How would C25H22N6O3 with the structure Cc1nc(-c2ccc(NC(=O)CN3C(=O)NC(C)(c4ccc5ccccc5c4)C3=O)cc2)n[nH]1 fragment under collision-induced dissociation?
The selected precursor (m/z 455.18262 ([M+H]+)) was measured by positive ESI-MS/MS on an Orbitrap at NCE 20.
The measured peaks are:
x = [175.09772,182.09631,225.10222,253.09706,271.10767,455.18155];
intensity = [100.0,5.1,12.5,2.0,9.3,77.3];
annotation = ["C9H11N4+","C13H12N+","C14H13N2O+","C15H13N2O2+","","C25H23N6O3+"]
